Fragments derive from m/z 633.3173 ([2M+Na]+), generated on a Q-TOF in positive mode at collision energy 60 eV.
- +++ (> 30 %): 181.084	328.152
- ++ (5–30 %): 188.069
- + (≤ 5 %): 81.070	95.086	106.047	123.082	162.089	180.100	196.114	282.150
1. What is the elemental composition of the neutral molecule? C17H23NO4
2. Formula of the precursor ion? C34H46N2NaO8+
3. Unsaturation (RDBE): 7
4. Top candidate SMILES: CC1CCC(CCC(=O)NC(Cc2ccccc2)C(=O)O)O1
